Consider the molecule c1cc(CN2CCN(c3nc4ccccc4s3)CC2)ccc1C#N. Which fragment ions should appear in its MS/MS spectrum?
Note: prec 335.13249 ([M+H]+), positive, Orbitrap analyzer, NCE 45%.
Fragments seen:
116.04906 27 C8H6N+
150.02422 19 C7H6N2S+
151.03200 100 C7H7N2S+
163.03201 12 C8H7N2S+
164.03989 9 C8H8N2S+
177.04774 59 C9H9N2S+
199.09774 14
